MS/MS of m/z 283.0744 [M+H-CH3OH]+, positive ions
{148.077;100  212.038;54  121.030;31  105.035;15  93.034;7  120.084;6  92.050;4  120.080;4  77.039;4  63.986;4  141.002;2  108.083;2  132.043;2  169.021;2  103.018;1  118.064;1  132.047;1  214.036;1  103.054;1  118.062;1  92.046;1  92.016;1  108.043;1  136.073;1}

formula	C13H18N2O5S
diagnostic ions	105.035 = benzoyl, 77.039 = phenyl
smiles	c1cc(C(=O)NCCC(=O)OC)ccc1S(=O)(=O)NCC
name	methyl 3-{[4-(ethylsulfamoyl)phenyl]formamido}propanoate
instrument	Bruker timsTOF Pro 2
collision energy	40 eV
ccs	168.5
